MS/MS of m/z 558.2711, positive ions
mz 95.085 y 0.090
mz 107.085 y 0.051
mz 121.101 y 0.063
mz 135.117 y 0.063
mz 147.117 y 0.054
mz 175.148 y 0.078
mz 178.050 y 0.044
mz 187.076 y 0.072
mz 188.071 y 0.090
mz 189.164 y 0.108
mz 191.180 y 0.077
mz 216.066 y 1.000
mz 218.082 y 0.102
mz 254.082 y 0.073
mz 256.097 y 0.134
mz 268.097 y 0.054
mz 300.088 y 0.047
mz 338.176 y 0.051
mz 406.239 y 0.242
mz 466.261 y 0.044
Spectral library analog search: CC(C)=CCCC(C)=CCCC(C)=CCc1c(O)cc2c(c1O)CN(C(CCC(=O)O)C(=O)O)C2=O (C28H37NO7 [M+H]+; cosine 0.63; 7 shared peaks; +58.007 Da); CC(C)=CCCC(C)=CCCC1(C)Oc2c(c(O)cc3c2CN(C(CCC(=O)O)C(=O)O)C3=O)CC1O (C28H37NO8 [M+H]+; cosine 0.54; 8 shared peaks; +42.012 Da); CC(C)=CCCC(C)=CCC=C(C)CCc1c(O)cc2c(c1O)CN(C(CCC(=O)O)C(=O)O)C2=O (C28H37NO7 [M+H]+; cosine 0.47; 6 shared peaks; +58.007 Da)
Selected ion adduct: [M+H]+
Provide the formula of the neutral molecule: C30H39NO9
What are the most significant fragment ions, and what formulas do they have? 406.239 C26H32NO3+; 256.097 C15H14NO3+; 216.066 C12H10NO3+
Loss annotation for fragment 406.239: C4H8O6
What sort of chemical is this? Amino acids, peptides, and analogues
Putative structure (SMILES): CC(=O)OC1CCC2(C)C(CCC(C)C23Cc2c(O)cc4c(c2O3)CN(C(CCC(=O)O)C(=O)O)C4=O)C1(C)C
Which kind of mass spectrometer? Orbitrap ID-X
Which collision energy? 60% (normalized)
